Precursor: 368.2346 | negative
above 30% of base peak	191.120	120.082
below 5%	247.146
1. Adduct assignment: [M-H]-
2. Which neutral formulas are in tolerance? C22H31N3O2 (+0.7 ppm), C17H34F3N3S (-1.8 ppm), C19H35N3O2S (-8.5 ppm); 30 CHNOPSFCl formulas within 10 ppm
3. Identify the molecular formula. C22H31N3O2
4. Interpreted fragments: 191.120 C11H15N2O-, 120.082 C8H10N-
5. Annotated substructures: amide; urea; benzene ring
6. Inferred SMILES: N(C(=O)N(C)CC(=O)Nc1cc(C)ccc1C)C12CC3CC(CC(C3)C1)C2
7. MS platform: Bruker timsTOF Pro 2
8. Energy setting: 40 eV
9. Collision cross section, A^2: 197.6
